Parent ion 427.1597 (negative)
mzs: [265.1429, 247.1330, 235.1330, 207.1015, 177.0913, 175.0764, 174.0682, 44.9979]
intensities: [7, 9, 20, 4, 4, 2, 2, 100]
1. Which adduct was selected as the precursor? [M+HCOO]-
2. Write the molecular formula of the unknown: C19H26O8
3. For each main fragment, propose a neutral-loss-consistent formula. 265.1429 C15H21O4-; 247.1330 C15H19O3-; 235.1330 C14H19O3-; 207.1015 C12H15O3-; 177.0913 C11H13O2-; 44.9979 CHO2-
4. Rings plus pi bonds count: 7
5. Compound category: Lipids and lipid-like molecules > Prenol lipids > Sesquiterpenoids
6. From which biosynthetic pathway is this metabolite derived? Terpenoids > Sesquiterpenoids > Trichothecane sesquiterpenoids
7. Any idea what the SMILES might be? CC(=O)OCC12CC(OC(C)=O)C(C)=CC1OC1C(O)C(O)C2(C)C12CO2
8. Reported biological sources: Magnolia denudata, Magnolia ovata, Magnolia acuminata
9. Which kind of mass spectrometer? Orbitrap ID-X
10. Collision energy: NCE 60%
